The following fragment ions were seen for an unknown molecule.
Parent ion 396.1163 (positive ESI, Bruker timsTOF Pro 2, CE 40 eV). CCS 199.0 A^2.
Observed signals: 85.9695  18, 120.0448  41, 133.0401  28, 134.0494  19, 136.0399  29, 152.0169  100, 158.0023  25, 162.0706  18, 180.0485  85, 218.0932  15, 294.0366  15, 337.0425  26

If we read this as [M+H]+, the neutral should be 396.1163 - 1.0073 = 395.1090 Da.
Accurate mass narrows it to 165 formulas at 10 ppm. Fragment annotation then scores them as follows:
C14H21ClF2N5O2P +0.2 ppm, 100%
C14H15F2N9OS +0.5 ppm, 100%
C16H21N5O3S2 +1.1 ppm, 100%
C15H23ClFN3O4S +2.1 ppm, 100%
C14H23FN3O5PS +2.6 ppm, 100%
Coverage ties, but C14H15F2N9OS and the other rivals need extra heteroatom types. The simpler C16H21N5O3S2 is right (+1.1 ppm; RDBE 9).
Can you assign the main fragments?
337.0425 C13H13N4O3S2+, loss of C3H9N
294.0366 C12H12N3O2S2+, loss of C4H10N2O
120.0448 C7H6NO+, loss of C9H16N4O2S2
85.9695 C2NOS+, loss of C14H22N4O2S
Annotation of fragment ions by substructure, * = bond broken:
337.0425 *C(=O)NC(=O)CSc1nnc(Nc2ccccc2OCC)s1
294.0366 *C(=O)CSc1nnc(Nc2ccccc2OCC)s1
120.0448 *COc1ccccc1N*
85.9695 *NC(=O)CS*
Final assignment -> 1-[2-({5-[(2-ethoxyphenyl)amino]-1,3,4-thiadiazol-2-yl}sulfanyl)acetyl]-3-(propan-2-yl)urea, C16H21N5O3S2, CCOc1ccccc1Nc1nnc(SCC(=O)NC(=O)NC(C)C)s1
